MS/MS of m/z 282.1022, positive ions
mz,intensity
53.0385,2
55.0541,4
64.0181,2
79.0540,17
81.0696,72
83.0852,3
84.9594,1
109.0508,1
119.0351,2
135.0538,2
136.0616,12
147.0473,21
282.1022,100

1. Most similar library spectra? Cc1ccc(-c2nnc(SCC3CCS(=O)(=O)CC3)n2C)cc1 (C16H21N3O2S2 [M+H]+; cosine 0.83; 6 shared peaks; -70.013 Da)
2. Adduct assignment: [M+H]+
3. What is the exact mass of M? 281.0946
4. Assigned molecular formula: C11H15N5O2S
5. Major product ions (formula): 147.0473 C6H11O2S+; 136.0616 C5H6N5+; 81.0696 C6H9+; 79.0540 C6H7+; 55.0541 C4H7+
6. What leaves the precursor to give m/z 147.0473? C5H5N5
7. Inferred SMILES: [nH]1ncc2c(NCC3CCS(=O)(=O)CC3)ncnc12
8. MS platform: Orbitrap ID-X, MSn scans merged into one pseudo-MS2
9. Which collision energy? stepped or merged NCE 20/40/45/60
